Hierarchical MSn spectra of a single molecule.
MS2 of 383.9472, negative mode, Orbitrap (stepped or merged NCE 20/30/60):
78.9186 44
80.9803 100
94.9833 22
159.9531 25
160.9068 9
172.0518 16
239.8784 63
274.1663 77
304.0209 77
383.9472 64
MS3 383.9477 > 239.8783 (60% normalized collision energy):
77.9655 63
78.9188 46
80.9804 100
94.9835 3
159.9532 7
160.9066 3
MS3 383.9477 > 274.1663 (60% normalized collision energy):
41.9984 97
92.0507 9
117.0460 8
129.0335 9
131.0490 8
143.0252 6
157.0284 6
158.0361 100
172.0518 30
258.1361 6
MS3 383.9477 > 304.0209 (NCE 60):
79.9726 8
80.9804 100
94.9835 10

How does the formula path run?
C13H11BrN3O2S2- -(C9H8N2)-> C4H3BrNO2S2-
C13H11BrN3O2S2- -(BrH)-> C13H10N3O2S2-
Adduct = [M-H]-
Formula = C13H12BrN3O2S2
Smiles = O=S(=O)(NCCc1c[nH]c2ncccc12)c1ccc(Br)s1
Name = 5-BROMO-N-(2-{1H-PYRROLO[2,3-B]PYRIDIN-3-YL}ETHYL)THIOPHENE-2-SULFONAMIDE
